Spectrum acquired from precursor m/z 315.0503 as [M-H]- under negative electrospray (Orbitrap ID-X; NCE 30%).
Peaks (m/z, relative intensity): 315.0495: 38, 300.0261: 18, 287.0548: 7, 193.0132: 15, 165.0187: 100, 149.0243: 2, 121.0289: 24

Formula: C16H12O7. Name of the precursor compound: Rhamnetin. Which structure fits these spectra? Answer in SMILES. COc1cc(O)c2c(=O)c(O)c(-c3ccc(O)c(O)c3)oc2c1.
